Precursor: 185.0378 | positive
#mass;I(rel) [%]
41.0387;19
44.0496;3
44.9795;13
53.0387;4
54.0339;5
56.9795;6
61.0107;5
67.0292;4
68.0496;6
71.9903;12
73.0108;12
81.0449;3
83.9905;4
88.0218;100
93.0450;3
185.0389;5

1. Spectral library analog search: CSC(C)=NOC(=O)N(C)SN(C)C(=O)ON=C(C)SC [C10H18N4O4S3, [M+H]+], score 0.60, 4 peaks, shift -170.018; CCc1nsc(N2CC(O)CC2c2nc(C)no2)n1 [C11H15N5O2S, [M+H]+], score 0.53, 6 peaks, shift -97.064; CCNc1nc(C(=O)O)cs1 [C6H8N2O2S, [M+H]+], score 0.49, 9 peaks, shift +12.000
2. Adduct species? [M+H]+
3. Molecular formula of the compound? C7H8N2O2S
4. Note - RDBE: 5
5. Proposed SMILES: O=C(O)c1csc(NC2CC2)n1
6. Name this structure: 2-(cyclopropylamino)-1,3-thiazole-4-carboxylic acid
7. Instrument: Orbitrap ID-X
8. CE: 60% (normalized)
